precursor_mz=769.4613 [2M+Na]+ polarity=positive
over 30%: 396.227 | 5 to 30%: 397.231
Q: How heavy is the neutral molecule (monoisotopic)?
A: 373.2365
Q: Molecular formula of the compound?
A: C21H31N3O3
Q: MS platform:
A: Bruker timsTOF Pro 2
Q: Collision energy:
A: stepped 20/40/60 eV
Q: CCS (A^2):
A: 272.3
